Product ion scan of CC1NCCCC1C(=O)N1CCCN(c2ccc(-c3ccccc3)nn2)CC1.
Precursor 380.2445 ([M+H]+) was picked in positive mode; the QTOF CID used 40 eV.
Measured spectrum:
ABUNDANT (> 30 %)	98.097 [C6H12N+], 126.092 [C7H12NO+], 212.119 [C13H14N3+], 238.134 [C15H16N3+], 255.161 [C15H19N4+]
LESS ABUNDANT (5–30 %)	140.107 [C8H14NO+], 198.103 [C12H12N3+], 337.203 [C20H25N4O+], 380.245 [C22H30N5O+]
LOW ABUNDANCE (≤ 5 %)	82.065 [C5H8N+], 138.091 [C8H12NO+], 183.149 [C10H19N2O+], 184.087 [C11H10N3+], 210.103 [C13H12N3+], 253.145 [C15H17N4+]
CCS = 191.6
